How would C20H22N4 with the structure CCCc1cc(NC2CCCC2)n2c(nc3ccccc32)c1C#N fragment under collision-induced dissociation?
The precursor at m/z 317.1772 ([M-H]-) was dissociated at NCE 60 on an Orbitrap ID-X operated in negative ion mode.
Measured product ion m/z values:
30-100%: 206.071 [C13H8N3-] 220.087 [C14H10N3-] 221.095 [C14H11N3-]. 5-30%: 156.056 194.084 208.087 [C13H10N3-] 219.067 [C13H7N4-] 233.082 [C14H9N4-] 248.106 [C15H12N4-] 249.114 [C15H13N4-] 317.176 [C20H21N4-]. 0-5%: 155.048 193.063 [C12H7N3-] 234.103 [C15H12N3-] 287.129 [C18H15N4-].
